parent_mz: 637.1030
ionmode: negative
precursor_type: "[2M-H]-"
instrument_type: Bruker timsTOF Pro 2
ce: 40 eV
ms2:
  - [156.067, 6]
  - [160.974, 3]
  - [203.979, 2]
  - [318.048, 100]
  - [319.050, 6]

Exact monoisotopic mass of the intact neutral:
319.0548
What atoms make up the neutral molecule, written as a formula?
C12H17NO5S2
Product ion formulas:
160.974 C5H5O2S2-; 156.067 C7H10NO3-
Structure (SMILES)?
CCCC(CNC(=O)c1ccc(S(C)(=O)=O)s1)C(=O)O
Which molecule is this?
2-{[(5-methanesulfonylthiophen-2-yl)formamido]methyl}pentanoic acid
